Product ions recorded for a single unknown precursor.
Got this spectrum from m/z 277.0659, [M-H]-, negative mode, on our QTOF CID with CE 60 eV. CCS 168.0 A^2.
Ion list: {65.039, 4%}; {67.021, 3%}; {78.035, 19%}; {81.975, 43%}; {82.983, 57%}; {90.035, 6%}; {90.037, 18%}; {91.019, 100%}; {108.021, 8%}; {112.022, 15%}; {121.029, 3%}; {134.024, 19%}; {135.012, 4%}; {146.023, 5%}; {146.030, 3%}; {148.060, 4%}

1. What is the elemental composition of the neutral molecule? C13H14N2O3S
2. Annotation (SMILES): CCc1cnc(CNC(=O)c2ccc(O)cc2O)s1
